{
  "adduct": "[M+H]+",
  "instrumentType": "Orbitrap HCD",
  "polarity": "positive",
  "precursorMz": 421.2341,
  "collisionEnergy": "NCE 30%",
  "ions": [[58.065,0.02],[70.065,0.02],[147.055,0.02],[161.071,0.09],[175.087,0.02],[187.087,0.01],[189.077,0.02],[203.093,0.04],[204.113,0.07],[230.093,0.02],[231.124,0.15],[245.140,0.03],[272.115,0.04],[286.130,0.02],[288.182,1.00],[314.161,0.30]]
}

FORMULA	C23H28N6O2
GROUPS	aniline nitrogen; urea; benzene ring; pyridine
NAME	N-BENZYL-4-{3-[3-(PROPAN-2-YL)-1,2,4-OXADIAZOL-5-YL]PYRIDIN-2-YL}-1,4-DIAZEPANE-1-CARBOXAMIDE
SMILES	c1(CNC(=O)N2CCCN(c3ncccc3-c3nc(C(C)C)no3)CC2)ccccc1
